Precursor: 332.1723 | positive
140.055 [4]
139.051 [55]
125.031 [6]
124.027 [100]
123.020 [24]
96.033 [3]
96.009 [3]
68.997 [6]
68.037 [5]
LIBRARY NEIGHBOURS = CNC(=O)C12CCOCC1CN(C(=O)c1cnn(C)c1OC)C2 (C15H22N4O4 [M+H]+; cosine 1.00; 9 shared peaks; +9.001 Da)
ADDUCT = [M+H]+
CANDIDATE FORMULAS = C16H21N5O3 (+1.8 ppm), C8H26ClN9OS (-5.8 ppm), C10H26ClN5O5 (+8.4 ppm); 36 CHNOPSFCl formulas within 10 ppm
FORMULA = C16H21N5O3
PRECURSOR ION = C16H22N5O3+
FRAGMENTS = 139.051 C6H7N2O2+; 123.020 C5H3N2O2+; 68.037 C3H4N2+
SMILES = COc1c(C(=O)N2CC3CCCC3(c3nc(C)no3)C2)cnn1C
INSTRUMENT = Bruker timsTOF Pro 2
COLLISION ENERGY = 60 eV
CCS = 176.7
